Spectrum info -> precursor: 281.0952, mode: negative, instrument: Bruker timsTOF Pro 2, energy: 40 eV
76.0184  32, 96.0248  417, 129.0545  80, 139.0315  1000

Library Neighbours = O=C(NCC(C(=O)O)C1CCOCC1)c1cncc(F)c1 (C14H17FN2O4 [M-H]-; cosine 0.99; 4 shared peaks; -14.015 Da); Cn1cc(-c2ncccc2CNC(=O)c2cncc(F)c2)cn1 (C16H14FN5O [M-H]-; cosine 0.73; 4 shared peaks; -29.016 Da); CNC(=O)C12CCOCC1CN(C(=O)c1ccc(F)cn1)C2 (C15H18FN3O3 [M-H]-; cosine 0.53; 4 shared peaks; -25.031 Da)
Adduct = [M-H]-
Neutral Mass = 282.1016
Formula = C13H15FN2O4
Fragments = 139.0315 C6H4FN2O-, 129.0545 C6H9O3-, 96.0248 C5H3FN-, 76.0184 C5H2N-
Smiles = O=C(NCC1(C(=O)O)CCOCC1)c1cncc(F)c1
